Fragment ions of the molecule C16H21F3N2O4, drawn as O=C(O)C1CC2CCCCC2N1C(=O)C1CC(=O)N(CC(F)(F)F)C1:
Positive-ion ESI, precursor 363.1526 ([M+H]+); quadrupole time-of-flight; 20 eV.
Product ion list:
124.1131/19 = C8H14N+|152.1079/5|170.1187/7 = C9H16NO2+|211.0699/6 = C7H10F3N2O2+|224.1291/7|252.1240/11 = C13H18NO4+|317.1485/100 = C15H20F3N2O2+|363.1543/86 = C16H22F3N2O4+
CCS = 179.0
